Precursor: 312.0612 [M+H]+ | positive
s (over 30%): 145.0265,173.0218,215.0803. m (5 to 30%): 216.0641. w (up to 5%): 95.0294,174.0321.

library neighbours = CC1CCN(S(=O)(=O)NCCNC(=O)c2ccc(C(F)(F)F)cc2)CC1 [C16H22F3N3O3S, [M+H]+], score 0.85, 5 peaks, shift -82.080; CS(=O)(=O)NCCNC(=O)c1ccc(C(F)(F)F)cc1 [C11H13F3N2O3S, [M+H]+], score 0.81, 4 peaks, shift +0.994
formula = C10H12F3N3O3S
smiles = NS(=O)(=O)NCCNC(=O)c1ccc(C(F)(F)F)cc1
name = N-[2-(sulfamoylamino)ethyl]-4-(trifluoromethyl)benzamide
instrument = Bruker timsTOF Pro 2
collision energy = stepped 20/40/60 eV
ccs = 166.0
